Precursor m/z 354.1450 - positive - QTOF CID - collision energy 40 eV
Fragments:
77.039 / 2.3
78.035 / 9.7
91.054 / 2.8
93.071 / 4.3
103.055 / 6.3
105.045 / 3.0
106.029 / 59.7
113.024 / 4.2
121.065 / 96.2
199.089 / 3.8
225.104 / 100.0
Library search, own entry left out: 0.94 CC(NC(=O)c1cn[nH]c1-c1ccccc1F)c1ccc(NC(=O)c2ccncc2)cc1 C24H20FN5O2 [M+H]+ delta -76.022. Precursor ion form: [M+H]+. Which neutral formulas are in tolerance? C19H19N3O4 (+0.5 ppm), C19H25ClFNS (-0.9 ppm), C15H23F3NO3P (+2.7 ppm), C18H22F2NO2P (+6.0 ppm), C14H25FNO6P (-7.4 ppm); 68 CHNOPSFCl formulas within 10 ppm. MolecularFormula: C19H19N3O4. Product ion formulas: 225.104 C14H13N2O+, 199.089 C12H11N2O+, 113.024 C5H5O3+, 106.029 C6H4NO+, 105.045 C6H5N2+, 103.055 C8H7+, 78.035 C5H4N+. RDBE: 12. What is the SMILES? CC(NC(=O)C1(C(=O)O)CC1)c1ccc(NC(=O)c2ccncc2)cc1.
